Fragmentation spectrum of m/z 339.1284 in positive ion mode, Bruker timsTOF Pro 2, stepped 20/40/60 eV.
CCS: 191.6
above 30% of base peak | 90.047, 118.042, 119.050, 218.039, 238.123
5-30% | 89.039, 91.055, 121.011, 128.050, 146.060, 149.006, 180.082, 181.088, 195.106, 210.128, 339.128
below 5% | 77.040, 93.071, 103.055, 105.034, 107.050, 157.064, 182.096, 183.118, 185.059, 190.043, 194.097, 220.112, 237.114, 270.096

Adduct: [M+H]+
Formula: C18H18N4OS
Smiles: CCc1cccc(NC(=O)c2ccc(CSc3nnc[nH]3)cc2)c1
Name: N-(3-ethylphenyl)-4-[(4H-1,2,4-triazol-3-ylsulfanyl)methyl]benzamide
